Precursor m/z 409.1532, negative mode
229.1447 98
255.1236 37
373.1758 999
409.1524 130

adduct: [M+Cl]-
formula: C21H22N6O
fragments: 373.1758 C21H21N6O-, 255.1236 C14H15N4O-, 229.1447 C13H17N4-
class: N-phenylureas
smiles: CN1CCC(NC(=O)Nc2ccc(C#N)cc2)CC1c1nc2ccccc2[nH]1
name: Glasdegib
instrument: Orbitrap ID-X
collision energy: 15% (normalized)
